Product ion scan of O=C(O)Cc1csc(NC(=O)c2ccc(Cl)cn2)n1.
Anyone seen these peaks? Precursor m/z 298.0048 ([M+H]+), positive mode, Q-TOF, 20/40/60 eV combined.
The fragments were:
-----
75.011 / 2 C5HN+
76.019 / 13 C5H2N+
111.996 / 100 C5H3ClN+
113.018 / 4 C4H5N2S+
139.990 / 36 C6H3ClNO+
252.000 / 85 C10H7ClN3OS+
298.006 / 25 C11H9ClN3O3S+
-----
Collision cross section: 163.0
